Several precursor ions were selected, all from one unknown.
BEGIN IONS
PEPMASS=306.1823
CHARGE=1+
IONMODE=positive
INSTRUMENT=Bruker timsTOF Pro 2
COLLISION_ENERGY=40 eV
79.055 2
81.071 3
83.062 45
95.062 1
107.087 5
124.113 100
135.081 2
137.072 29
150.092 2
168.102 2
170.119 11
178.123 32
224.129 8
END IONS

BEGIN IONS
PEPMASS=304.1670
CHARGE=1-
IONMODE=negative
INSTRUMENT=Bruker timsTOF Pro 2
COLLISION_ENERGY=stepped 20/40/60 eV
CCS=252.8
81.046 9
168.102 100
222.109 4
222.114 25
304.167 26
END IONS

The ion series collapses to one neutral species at 305.1750 from 306.1823 as [M+H]+, 305.1743 from 304.1670 as [M-H]-.
Neutral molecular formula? C16H23N3O3
Main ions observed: from the [M-H]- precursor, 222.114 C12H16NO3-; 168.102 C9H14NO2-; 81.046 C4H5N2-
Translate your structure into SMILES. c1(C)cnn(CCC(=O)N2C(C(=O)O)CC3CCCCC32)c1
